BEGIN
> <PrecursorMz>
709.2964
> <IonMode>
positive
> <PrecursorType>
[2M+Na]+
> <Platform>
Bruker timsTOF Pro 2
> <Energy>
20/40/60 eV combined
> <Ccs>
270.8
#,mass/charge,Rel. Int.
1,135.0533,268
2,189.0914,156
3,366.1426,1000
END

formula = C18H21N3O4
fragments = 366.1426 C18H21N3NaO4+; 189.0914 C12H13O2+; 135.0533 C5H8N2NaO+
groups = urea, benzene ring
smiles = Cc1nc(NC(=O)NC(c2ccc3c(c2)OCCO3)C2CC2)oc1C
name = 1-[cyclopropyl(2,3-dihydro-1,4-benzodioxin-6-yl)methyl]-3-(4,5-dimethyl-1,3-oxazol-2-yl)urea
